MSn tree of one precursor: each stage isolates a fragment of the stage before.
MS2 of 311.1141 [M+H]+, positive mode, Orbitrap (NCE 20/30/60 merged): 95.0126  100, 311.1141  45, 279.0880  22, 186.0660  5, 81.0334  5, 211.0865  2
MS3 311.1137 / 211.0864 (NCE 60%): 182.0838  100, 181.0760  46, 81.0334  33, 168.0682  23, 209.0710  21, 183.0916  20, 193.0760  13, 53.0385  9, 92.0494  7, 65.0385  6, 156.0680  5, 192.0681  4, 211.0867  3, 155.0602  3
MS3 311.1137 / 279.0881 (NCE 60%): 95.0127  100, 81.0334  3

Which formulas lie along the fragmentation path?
C16H15N4O3+, minus CH4O gives C15H11N4O2+
formula	C16H14N4O3
smiles	COCc1nc2ccccc2n1Cc1noc(-c2ccco2)n1
